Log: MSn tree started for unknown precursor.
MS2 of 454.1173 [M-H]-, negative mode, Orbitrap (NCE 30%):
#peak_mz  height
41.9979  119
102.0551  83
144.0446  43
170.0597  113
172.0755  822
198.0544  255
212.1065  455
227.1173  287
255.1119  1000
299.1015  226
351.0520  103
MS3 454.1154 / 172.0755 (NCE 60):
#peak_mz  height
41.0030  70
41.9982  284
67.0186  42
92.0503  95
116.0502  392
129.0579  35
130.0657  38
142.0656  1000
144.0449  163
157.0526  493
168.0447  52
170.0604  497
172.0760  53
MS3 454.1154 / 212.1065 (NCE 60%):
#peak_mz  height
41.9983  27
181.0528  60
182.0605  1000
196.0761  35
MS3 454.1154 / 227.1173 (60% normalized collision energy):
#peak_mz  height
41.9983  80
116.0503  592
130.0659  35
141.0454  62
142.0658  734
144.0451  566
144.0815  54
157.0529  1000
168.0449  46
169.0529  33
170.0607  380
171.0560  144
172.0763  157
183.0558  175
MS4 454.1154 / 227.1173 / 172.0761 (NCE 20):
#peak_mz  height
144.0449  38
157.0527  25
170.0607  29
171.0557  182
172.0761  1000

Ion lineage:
C23H21ClN3O5-, minus C12H11ClN2O4 gives C11H10NO-
1. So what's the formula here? C23H22ClN3O5
2. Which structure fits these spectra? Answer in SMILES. CCC(NC(=O)C(Cc1cc(=O)[nH]c2ccccc12)NC(=O)c1ccc(Cl)cc1)C(=O)O
